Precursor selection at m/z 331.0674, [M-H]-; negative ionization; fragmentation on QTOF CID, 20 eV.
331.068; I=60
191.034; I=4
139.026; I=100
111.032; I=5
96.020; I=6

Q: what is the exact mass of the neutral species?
332.0743
Neutral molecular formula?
C15H13FN4O2S
Precursor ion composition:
C15H12FN4O2S-
Loss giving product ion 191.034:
C4H4N4O2
Structure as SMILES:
Cc1sc(C(=O)NCc2n[nH]c(=O)[nH]2)cc1-c1ccc(F)cc1
